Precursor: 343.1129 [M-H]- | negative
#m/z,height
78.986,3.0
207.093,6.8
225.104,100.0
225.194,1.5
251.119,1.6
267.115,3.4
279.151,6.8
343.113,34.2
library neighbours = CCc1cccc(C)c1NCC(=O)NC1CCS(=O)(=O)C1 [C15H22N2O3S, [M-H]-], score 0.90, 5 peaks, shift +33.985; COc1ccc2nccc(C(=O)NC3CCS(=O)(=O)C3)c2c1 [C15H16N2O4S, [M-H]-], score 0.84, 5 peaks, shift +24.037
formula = C18H20N2O3S
precursor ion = C18H19N2O3S-
fragments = 279.151 C18H19N2O-; 225.104 C14H13N2O-; 207.093 C14H11N2-
smiles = O=C(CNc1ccccc1-c1ccccc1)NC1CCS(=O)(=O)C1
instrument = Bruker timsTOF Pro 2
collision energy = 20 eV
ccs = 183.0
